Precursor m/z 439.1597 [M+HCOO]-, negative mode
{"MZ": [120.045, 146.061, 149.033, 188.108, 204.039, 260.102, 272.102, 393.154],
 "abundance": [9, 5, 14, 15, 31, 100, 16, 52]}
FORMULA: C19H21F3N4O2
FRAGMENTS: 393.154 C19H20F3N4O2-; 272.102 C12H13F3N3O-; 260.102 C11H13F3N3O-; 204.039 C7H5F3N3O-; 188.108 C12H14NO-; 149.033 C5H4F3N2-; 146.061 C9H8NO-; 120.045 C7H6NO-
SMILES: Cn1cc(CNC(=O)C2CCCN(C(=O)c3ccccc3)C2)c(C(F)(F)F)n1
INSTRUMENT: Bruker timsTOF Pro 2
COLLISION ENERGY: 40 eV
CCS: 198.8
